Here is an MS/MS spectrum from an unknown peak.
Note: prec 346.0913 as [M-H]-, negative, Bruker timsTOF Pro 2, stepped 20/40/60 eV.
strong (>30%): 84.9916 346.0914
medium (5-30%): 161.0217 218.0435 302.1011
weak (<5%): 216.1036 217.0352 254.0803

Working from [M-H]-: M = 346.0913 + 1.0073 = 347.0986 Da.
Got 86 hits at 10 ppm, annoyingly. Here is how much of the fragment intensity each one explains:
C15H16F3NO5 +1.5 ppm, 100%
C13H13N7O5 +2.2 ppm, 100%
C11H18N5O6P -2.6 ppm, 100%
C12H18ClN5O5 -3.1 ppm, 100%
C13H21N3O4S2 +3.5 ppm, 100%
On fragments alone C15H16F3NO5 and C13H13N7O5 are a draw. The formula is C15H16F3NO5 (+1.5 ppm, RDBE 7).
Here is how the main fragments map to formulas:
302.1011 C14H15F3NO3-, loss of carbon dioxide (CO2)
254.0803 C13H11F3NO-, loss of C2H4O4
218.0435 C9H7F3NO2-, loss of C6H8O3
161.0217 C7H4F3O-, loss of C8H11NO4
84.9916 CF3O-, loss of C14H15NO4
Substructures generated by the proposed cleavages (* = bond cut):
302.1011 *CN(C(=O)c1ccc(OC(F)(F)F)cc1)C1CCOCC1
218.0435 *CN(*)C(=O)c1ccc(OC(F)(F)F)cc1
161.0217 *c1ccc(OC(F)(F)F)cc1
84.9916 *OC(F)(F)F
Taken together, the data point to O=C(O)CN(C(=O)c1ccc(OC(F)(F)F)cc1)C1CCOCC1 (C15H16F3NO5).
